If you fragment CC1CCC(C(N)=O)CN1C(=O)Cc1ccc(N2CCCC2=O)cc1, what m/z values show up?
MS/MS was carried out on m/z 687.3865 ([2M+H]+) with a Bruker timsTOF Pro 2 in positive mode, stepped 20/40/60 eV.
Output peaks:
30-100% | 344.197 [C19H26N3O3+]
5-30% | 126.093 [C7H12NO+]; 143.118 [C7H15N2O+]; 174.092 [C11H12NO+]; 202.088 [C12H12NO2+]; 327.171 [C19H23N2O3+]
0-5% | 98.097 [C6H12N+]; 299.175 [C18H23N2O2+]
